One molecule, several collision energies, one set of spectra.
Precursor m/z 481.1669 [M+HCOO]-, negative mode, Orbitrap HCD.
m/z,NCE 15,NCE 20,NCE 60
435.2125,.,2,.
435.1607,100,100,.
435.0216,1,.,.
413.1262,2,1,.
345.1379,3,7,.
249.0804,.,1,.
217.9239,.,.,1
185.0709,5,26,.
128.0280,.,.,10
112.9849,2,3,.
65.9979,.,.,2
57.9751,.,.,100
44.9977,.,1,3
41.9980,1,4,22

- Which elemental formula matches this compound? C22H24N6O2S
- Annotation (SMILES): CC1CCCN(c2nn3c(C(=O)NCCc4c[nH]c5ccccc45)cc(=O)nc3s2)C1
